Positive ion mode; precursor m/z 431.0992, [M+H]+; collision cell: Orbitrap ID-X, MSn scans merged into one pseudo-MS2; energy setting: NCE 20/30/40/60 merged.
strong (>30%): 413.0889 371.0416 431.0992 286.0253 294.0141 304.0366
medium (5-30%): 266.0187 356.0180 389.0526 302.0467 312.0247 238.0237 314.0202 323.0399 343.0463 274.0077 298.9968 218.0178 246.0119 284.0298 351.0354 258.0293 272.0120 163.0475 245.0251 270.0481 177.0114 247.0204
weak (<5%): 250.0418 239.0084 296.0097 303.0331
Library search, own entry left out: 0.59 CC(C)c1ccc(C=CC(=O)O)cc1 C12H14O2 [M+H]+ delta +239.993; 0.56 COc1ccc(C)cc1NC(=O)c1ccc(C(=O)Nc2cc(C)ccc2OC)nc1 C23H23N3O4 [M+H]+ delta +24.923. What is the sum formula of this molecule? C17H17F3N4O4S. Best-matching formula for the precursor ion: C17H18F3N4O4S+. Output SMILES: Cc1[nH]nc(C(F)(F)F)c1Cc1sc2c(c1C(=O)O)c(=O)n(C)c(=O)n2C(C)C.
